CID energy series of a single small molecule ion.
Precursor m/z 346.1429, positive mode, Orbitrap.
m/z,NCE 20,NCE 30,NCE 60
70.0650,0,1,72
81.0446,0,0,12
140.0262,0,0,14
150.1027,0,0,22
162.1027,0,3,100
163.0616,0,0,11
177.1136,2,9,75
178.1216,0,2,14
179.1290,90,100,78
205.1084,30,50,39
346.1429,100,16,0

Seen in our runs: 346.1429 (C17H21ClN5O+) tops the low-energy scan, 162.1027 (C9H12N3+) tops the high-energy scan.
- What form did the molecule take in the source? [M+H]+
- What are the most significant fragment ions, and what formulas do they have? 205.1084 C10H13N4O+; 179.1290 C9H15N4+; 177.1136 C9H13N4+; 163.0616 C7H7N4O+; 162.1027 C9H12N3+; 150.1027 C8H12N3+; 140.0262 C7H7ClN+; 81.0446 C4H5N2+
- Neutral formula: C17H20ClN5O
- Which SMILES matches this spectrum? Cc1ccc(NC(=O)NCc2ccnc(N3CCCC3)n2)c(Cl)c1
